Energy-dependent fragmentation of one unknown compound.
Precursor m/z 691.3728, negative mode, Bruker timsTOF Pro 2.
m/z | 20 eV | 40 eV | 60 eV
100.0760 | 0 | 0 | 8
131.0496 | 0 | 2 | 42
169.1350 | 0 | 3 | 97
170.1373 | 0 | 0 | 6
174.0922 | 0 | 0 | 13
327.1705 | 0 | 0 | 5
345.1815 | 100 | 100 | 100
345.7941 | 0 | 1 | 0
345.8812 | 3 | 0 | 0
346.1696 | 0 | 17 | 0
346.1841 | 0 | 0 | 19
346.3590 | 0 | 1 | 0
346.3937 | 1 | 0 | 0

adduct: [2M-H]-
formula: C19H26N2O4
smiles: CC(C)(C)C(=O)N1CCN(C(=O)CCc2ccccc2C(=O)O)CC1
